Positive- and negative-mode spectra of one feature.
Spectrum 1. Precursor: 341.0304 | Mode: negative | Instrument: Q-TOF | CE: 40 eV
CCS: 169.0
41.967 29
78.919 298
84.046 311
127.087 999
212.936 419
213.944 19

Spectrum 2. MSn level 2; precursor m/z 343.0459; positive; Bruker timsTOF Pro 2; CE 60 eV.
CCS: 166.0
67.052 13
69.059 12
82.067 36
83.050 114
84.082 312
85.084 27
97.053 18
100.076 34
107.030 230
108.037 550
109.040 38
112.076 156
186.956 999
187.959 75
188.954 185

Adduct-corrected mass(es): 342.0377 from 341.0304 as [M-H]-, 342.0386 from 343.0459 as [M+H]+.
formula	C14H16BrFN2O2
fragments	from the [M+H]+ precursor, 186.956 C7H5BrF+, 112.076 C6H10NO+, 108.037 C7H5F+, 107.030 C7H4F+, 84.082 C5H10N+
smiles	CC1CN(C(=O)Cc2cc(F)ccc2Br)CC1C(N)=O
